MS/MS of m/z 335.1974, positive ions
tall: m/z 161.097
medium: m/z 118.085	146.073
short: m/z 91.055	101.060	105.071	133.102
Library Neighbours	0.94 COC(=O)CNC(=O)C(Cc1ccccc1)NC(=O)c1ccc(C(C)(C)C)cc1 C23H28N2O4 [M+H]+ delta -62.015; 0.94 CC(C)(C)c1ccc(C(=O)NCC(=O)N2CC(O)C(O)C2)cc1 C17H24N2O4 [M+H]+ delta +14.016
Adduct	[M+H]+
Neutral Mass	334.1893
Formula	C18H26N2O4
Fragments	161.097 C11H13O+; 146.073 C10H10O+; 118.085 C5H12NO2+
Rdbe	7
Name	2-[(4-tert-butylphenyl)formamido]-N-[(1,3-dioxan-2-yl)methyl]acetamide
Smiles	CC(C)(C)c1ccc(C(=O)NCC(=O)NCC2OCCCO2)cc1
Instrument	Bruker timsTOF Pro 2
Collision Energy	40 eV
Ccs	193.1
